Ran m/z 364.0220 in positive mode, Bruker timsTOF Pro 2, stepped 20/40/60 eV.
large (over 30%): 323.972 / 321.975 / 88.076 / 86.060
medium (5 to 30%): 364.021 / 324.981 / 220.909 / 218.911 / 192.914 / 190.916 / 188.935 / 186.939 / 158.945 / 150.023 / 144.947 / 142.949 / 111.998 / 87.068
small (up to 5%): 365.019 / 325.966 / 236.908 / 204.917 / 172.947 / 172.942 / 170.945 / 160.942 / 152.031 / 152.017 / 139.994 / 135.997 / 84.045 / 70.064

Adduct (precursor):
[M+H]+
Monoisotopic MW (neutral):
363.0140
Formula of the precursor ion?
C13H19BrNO4S+
Note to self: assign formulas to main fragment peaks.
321.975 C10H13BrNO4S+, 150.023 C4H8NO3S+, 142.949 C5H4Br+, 88.076 C4H10NO+, 86.060 C4H8NO+
Fragment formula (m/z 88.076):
C4H10NO+
What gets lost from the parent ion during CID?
C3H6 (propene) to 321.975
What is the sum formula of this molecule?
C13H18BrNO4S
Number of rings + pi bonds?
5
Does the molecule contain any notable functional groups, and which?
sulfonamide; benzene ring; morpholine; aryl bromide
Q: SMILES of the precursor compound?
CCCOc1ccc(Br)cc1S(=O)(=O)N1CCOCC1
